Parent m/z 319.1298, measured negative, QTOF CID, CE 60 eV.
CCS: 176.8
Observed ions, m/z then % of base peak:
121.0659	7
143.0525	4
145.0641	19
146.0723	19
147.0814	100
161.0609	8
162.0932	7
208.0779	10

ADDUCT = [M+HCOO]-
FORMULA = C15H18N2O3
NAME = N-(1-carbamoylcyclopropyl)-5,6-dimethyl-2,3-dihydro-1-benzofuran-3-carboxamide
SMILES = Cc1cc2c(cc1C)C(C(=O)NC1(C(N)=O)CC1)CO2
